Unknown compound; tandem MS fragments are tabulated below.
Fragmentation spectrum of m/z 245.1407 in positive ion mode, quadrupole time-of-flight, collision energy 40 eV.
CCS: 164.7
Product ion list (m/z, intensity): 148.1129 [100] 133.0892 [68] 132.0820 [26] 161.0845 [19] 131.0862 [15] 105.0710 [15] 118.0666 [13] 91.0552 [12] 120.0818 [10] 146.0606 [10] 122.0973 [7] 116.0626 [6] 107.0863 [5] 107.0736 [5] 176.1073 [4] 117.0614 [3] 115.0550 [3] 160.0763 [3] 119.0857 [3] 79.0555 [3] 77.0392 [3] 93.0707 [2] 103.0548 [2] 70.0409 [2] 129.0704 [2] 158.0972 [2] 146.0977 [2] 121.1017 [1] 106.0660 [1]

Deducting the [M+H]+ adduct from the precursor gives 245.1407 - 1.0073 = 244.1334 Da.
The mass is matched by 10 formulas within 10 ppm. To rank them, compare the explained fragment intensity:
C13H16N4O +4.1 ppm, 99%
C10H17FN4O2 -0.5 ppm, 79%
C11H21N2O2P -2.6 ppm, 75%
Final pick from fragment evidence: C13H16N4O, at +4.1 ppm, RDBE 8.
So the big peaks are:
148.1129 C10H14N+, loss of C3H3N3O
133.0892 C9H11N+, loss of C4H6N3O
132.0820 C9H10N+, loss of C4H7N3O
118.0666 C8H8N+, loss of C5H9N3O
105.0710 C8H9+, loss of C5H8N4O
Fragment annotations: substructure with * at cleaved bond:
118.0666 *Nc1ccc(C)c(C)c1
105.0710 *c1ccc(C)c(C)c1
Note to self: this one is Cc1ccc(NC(=O)C(C)n2cncn2)cc1C, C13H16N4O.
